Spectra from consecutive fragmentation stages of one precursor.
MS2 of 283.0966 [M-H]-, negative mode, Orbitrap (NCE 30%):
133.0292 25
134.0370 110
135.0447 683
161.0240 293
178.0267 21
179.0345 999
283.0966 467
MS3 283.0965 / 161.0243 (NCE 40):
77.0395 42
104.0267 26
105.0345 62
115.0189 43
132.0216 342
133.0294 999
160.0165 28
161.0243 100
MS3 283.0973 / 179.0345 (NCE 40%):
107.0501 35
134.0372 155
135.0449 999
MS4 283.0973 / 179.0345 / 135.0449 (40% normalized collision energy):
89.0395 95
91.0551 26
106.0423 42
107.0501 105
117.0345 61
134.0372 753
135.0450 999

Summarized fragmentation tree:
C17H15O4-, minus C8H10O gives C9H5O3-
C17H15O4-, minus C8H8 gives C9H7O4-, minus CO2 gives C8H7O2-
- Write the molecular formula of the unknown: C17H16O4
- Name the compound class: Cinnamic acids and derivatives / Hydroxycinnamic acids and derivatives
- What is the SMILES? O=C(C=Cc1ccc(O)c(O)c1)OCCc1ccccc1
- Give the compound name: Caffeic acid phenethyl ester
- Reported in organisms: Populus violascens, Populus szechuanica and others
